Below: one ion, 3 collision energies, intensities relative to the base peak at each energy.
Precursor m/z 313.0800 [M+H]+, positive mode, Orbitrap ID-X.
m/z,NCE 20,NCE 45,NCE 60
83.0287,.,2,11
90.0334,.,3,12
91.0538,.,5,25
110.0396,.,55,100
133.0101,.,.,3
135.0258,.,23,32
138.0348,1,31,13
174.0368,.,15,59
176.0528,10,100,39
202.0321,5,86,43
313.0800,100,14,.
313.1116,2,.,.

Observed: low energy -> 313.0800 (C17H14FN2OS+) base peak; high energy -> 110.0396 (C6H5FN+) base peak.
{"formula": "C17H13FN2OS", "smiles": "c1(-c2csc(C)n2)ccc(C(=O)Nc2ccccc2F)cc1"}
